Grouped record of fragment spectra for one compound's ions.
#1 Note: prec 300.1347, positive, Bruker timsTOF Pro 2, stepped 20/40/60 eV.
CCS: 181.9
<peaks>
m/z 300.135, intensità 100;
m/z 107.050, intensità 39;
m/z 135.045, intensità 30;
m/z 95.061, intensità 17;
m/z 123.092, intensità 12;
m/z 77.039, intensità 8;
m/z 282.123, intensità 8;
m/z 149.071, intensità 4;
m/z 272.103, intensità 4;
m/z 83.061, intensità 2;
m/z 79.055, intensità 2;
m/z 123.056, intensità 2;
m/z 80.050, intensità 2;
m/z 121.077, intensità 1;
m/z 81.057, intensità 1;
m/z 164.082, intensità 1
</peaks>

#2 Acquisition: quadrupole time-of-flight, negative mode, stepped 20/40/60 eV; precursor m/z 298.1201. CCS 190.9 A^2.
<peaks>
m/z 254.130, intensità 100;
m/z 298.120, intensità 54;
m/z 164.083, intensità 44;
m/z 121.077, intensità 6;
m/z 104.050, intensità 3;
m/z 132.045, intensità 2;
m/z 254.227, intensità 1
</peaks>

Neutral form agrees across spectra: 299.1274 from 300.1347 as [M+H]+; 299.1274 from 298.1201 as [M-H]-.
FORMULA	C16H17N3O3
FRAGMENTS	from the [M-H]- precursor, 254.130 C15H16N3O-, 164.083 C8H10N3O-, 121.077 C7H9N2-, 104.050 C7H6N-
SMILES	O=C(O)c1ccc(CNC(=O)c2cc(C3CC3)nn2C)cc1
